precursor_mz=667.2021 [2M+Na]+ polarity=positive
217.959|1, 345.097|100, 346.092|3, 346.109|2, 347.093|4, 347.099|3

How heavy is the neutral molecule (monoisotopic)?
322.1075
Neutral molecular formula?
C12H17F3N4OS
What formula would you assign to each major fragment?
345.097 C12H17F3N4NaOS+
Which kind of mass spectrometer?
Bruker timsTOF Pro 2
CE:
stepped 20/40/60 eV
